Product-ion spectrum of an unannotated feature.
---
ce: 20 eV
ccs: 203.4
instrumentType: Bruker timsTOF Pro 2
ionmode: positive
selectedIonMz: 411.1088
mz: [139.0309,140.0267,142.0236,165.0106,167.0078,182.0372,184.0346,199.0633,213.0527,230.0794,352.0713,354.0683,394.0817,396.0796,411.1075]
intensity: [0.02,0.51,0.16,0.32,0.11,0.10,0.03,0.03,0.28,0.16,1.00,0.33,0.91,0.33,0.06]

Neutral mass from [M+H]+: 411.1088 - 1.0073 = 410.1015 Da.
The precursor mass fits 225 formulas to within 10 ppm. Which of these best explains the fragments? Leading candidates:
C13H18ClF3N8S -0.1 ppm, 85%
C15H15F5N4O4 +0.4 ppm, 85%
C13H12F2N10O4 +1.0 ppm, 85%
C20H18ClF3N2O2 +1.5 ppm, 85%
C15H18N6O6S +1.6 ppm, 85%
Same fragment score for C20H18ClF3N2O2 and C15H15F5N4O4; reported formula C20H18ClF3N2O2 (error +1.5 ppm, RDBE 11).
Product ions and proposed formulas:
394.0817 C20H16ClF3NO2+, loss of ammonia (H3N)
352.0713 C18H14ClF3NO+, loss of C2H5NO
230.0794 C11H11F3NO+, loss of C9H8ClNO
213.0527 C11H8F3O+, loss of C9H11ClN2O
182.0372 C9H9ClNO+, loss of C11H10F3NO
165.0106 C9H6ClO+, loss of C11H13F3N2O
140.0267 C7H7ClN+, loss of C13H12F3NO2
Which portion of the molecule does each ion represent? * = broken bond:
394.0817 *C(=O)CC(NC(=O)C1CC1c1ccc(C(F)(F)F)cc1)c1cccc(Cl)c1
352.0713 *C(NC(=O)C1CC1c1ccc(C(F)(F)F)cc1)c1cccc(Cl)c1
230.0794 *NC(=O)C1CC1c1ccc(C(F)(F)F)cc1
213.0527 *C(=O)C1CC1c1ccc(C(F)(F)F)cc1
Conclusion: (3R)-3-(3-chlorophenyl)-3-({2-[4-(trifluoromethyl)phenyl]cyclopropyl}formamido)propanamide, C20H18ClF3N2O2, NC(=O)CC(NC(=O)C1CC1c1ccc(C(F)(F)F)cc1)c1cccc(Cl)c1.
